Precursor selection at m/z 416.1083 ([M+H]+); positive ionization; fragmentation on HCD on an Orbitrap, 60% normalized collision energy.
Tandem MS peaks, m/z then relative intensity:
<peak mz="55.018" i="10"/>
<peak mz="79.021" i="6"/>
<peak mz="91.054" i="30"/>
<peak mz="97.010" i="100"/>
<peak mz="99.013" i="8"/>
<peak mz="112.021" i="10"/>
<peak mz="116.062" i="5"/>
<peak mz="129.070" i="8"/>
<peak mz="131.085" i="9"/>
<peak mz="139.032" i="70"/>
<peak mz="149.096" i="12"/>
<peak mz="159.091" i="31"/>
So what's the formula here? C20H21N3O3S2
Assigned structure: O=S(=O)(c1ccc2c(c1)CCCC2)N1CC(c2nc(Cc3cccs3)no2)C1
